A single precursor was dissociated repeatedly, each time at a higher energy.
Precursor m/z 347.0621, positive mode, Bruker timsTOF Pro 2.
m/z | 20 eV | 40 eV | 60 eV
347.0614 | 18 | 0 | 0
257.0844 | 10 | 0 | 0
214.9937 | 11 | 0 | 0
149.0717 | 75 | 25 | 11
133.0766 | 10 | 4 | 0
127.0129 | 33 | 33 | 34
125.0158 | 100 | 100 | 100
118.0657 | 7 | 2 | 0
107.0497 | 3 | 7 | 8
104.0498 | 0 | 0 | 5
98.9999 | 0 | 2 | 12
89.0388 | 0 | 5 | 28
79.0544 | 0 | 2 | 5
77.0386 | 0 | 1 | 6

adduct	[M+H]+
formula	C17H15ClN2O2S
smiles	C(c1cccc(Cl)c1)S(=O)Cc1nc(-c2ccccc2C)no1
